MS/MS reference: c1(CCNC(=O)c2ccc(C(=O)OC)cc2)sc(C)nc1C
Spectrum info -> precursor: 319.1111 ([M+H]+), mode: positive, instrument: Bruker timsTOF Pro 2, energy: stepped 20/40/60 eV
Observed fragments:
m/z,RA,Annotation
65.0390,7,
75.0234,4,C6H3+
99.0265,18,
103.0181,11,C7H3O+
120.0209,5,C7H4O2+
126.0376,11,C6H8NS+
127.0454,15,C6H9NS+
135.0444,18,C8H7O2+
140.0532,82,C7H10NS+
142.0495,4,
163.0395,75,C9H7O3+
319.1118,100,C16H19N2O3S+
CCS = 178.4
